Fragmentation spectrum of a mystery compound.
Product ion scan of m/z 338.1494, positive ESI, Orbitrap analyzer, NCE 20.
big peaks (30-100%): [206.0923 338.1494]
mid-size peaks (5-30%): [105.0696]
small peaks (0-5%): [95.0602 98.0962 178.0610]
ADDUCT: [M+H]+
NEUTRAL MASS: 337.1426
FRAGMENTS: 206.0923 C10H12N3O2+; 105.0696 C8H9+
FORMULA: C19H19N3O3
RDBE: 12
GROUPS: amide, benzene ring, pyrrolidine, furan
SMILES: Cc1ccccc1CC(=O)N1CCC(c2noc(-c3ccco3)n2)C1
